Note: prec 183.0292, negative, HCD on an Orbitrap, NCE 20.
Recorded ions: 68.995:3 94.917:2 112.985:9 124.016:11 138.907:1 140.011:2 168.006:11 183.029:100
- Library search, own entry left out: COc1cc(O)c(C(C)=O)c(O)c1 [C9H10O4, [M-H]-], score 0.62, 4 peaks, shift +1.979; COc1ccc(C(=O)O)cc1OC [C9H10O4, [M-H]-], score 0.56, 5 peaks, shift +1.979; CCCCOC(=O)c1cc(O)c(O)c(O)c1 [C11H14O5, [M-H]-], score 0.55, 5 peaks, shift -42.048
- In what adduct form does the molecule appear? [M-H]-
- Give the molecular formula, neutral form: C8H8O5
- What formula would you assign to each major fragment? 168.006 C7H4O5-, 124.016 C6H4O3-
- Natural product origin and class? Shikimates and Phenylpropanoids > Phenolic acids (C6-C1)
- Compound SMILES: COC(=O)c1cc(O)c(O)c(O)c1
- Compound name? Methyl gallate
